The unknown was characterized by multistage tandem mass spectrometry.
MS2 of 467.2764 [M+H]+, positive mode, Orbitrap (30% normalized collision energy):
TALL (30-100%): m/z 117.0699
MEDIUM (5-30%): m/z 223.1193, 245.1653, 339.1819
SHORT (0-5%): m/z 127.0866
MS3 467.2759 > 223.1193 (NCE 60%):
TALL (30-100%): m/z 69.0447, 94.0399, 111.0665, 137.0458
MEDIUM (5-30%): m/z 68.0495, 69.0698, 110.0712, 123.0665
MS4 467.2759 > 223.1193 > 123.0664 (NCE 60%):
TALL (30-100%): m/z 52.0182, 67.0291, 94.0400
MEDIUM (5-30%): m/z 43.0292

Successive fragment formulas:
C25H35N6O3+ -(C15H20N2O)-> C10H15N4O2+ -(C5H8O2)-> C5H7N4+
Q: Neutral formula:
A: C25H34N6O3
Q: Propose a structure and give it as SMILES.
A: CC(=O)N1CCN(Cc2ccc(C(C)Nc3nccc(N4C(=O)OCC4C(C)C)n3)cc2)CC1
Q: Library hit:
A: Mutant IDH1 inhibitor
